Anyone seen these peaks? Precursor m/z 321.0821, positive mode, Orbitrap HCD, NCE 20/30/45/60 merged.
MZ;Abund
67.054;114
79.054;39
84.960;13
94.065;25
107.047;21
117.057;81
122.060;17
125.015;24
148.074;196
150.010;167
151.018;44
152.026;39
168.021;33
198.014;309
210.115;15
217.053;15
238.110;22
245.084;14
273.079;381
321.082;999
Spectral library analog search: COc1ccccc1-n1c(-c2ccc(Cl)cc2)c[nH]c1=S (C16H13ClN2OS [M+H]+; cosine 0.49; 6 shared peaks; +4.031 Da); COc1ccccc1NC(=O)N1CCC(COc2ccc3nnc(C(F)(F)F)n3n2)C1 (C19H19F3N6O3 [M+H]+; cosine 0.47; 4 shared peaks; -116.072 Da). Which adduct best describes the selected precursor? [M+H]+. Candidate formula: C16H17ClN2OS. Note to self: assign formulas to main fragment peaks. 273.079 C15H14ClN2O+. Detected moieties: thioether, benzene ring, pyrimidine, aryl chloride. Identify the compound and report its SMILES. CSc1nc2c(c(=O)n1-c1cccc(Cl)c1C)CCCC2. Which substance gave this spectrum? 3-(3-chloro-2-methylphenyl)-2-(methylsulfanyl)-3,4,5,6,7,8-hexahydroquinazolin-4-one.
